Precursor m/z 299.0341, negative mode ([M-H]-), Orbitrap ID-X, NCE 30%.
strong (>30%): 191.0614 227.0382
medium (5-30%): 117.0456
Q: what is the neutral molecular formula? C14H9ClN4O2. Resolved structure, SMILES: c1cc(Cl)ccc1-n1nnc(C(=O)O)c1-c1ccncc1. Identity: 1-(4-chlorophenyl)-5-(pyridin-4-yl)-1H-1,2,3-triazole-4-carboxylic acid.
